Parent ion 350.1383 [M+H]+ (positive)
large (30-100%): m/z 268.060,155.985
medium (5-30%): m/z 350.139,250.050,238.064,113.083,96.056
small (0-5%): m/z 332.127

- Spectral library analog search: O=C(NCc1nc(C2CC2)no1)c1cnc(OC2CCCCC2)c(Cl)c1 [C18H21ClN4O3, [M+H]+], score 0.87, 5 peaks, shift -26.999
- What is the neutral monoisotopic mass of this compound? 349.1306
- Best-fit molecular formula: C16H20ClN5O2
- Give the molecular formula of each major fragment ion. 268.060 C10H11ClN5O2+, 155.985 C6H3ClNO2+, 113.083 C4H9N4+
- In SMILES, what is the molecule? Cn1cnc(CNC(=O)c2cnc(OC3CCCCC3)c(Cl)c2)n1
- Which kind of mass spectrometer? Bruker timsTOF Pro 2
- Energy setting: 20 eV
- CCS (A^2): 194.5
